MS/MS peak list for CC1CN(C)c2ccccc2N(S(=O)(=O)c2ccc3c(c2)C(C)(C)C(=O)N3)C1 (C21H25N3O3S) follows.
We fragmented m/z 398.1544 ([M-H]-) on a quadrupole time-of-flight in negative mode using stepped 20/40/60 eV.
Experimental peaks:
large | 398.1550 [C21H24N3O3S-],175.0645,159.0692 [C10H9NO-]
medium | 223.0318,144.0459 [C9H6NO-]
small | 160.0404
CCS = 192.9
